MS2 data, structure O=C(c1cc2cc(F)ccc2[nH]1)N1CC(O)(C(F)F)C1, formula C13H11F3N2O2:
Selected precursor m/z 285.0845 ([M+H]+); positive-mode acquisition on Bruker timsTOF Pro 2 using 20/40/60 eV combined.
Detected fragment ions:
strong (>30%): 100.020 [C4H3FNO+] 107.030 [C4H5F2O+] 134.041 [C5H6F2NO+] 150.036 [C5H6F2NO2+] 162.036 [C9H5FNO+] 285.085 [C13H12F3N2O2+]
